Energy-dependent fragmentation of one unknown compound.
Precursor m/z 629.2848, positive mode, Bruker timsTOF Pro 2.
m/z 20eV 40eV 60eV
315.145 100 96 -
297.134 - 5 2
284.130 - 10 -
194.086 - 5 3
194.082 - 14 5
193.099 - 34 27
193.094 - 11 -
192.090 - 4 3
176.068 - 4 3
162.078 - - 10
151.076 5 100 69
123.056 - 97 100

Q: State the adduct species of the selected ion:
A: [2M+H]+
Q: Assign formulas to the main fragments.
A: 315.145 C16H19N4O3+, 193.099 C10H13N2O2+, 151.076 C9H11O2+
Q: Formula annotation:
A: C16H18N4O3
Q: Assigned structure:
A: CCc1cc(-c2nc(Cc3ccc(OC)c(OC)c3)no2)n[nH]1
